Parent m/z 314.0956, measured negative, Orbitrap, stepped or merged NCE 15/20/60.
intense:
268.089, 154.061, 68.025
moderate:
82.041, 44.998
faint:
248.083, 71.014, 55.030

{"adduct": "[M+HCOO]-", "formula": "C12H13F2N3O2", "rdbe": "7", "smiles": "CC(O)C(O)(Cn1cncn1)c1ccc(F)cc1F"}
